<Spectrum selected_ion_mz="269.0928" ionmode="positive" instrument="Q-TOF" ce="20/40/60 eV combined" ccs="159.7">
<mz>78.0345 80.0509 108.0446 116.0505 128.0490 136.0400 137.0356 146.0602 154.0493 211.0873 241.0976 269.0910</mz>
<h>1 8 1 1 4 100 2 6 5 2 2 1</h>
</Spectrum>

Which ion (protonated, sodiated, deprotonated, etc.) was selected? [M+H-H2O]+
So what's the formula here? C15H14N2O4
Which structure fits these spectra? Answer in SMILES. O=C(O)Cc1ccccc1NC(=O)c1coc(C2CC2)n1
